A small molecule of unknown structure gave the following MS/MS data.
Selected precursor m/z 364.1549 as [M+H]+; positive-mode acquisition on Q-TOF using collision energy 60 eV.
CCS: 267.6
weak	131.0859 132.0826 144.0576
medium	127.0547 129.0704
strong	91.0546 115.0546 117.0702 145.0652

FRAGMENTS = 145.0652 C10H9O+, 117.0702 C9H9+, 115.0546 C9H7+
FORMULA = C22H21NO4
RDBE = 13
NAME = 2-({[1-(1-benzofuran-2-yl)ethyl]carbamoyl}methyl)-2,3-dihydro-1H-indene-2-carboxylic acid
SMILES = c1cccc2c1CC(CC(=O)NC(C)c1cc3ccccc3o1)(C(=O)O)C2
